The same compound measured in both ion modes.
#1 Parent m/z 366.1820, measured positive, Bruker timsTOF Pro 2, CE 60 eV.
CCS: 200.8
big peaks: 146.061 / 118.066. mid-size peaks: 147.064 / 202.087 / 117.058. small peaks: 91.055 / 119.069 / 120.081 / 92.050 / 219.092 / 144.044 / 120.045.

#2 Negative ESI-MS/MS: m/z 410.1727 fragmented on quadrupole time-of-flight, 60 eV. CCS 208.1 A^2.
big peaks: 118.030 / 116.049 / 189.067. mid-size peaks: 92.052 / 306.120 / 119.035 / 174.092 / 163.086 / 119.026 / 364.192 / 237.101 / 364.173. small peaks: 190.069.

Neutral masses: 365.1747 from 366.1820 as [M+H]+, 365.1745 from 410.1727 as [M+HCOO]-.
formula	C21H23N3O3
fragments	from the [M+HCOO]- precursor, 189.067 C10H9N2O2-; 174.092 C11H12NO-; 118.030 C7H4NO-; 116.049 C8H6N-; 92.052 C6H6N-
smiles	O=C(NCC)c1cccc(NC(=O)c2ccc3c(c2)CCN3C(=O)CC)c1
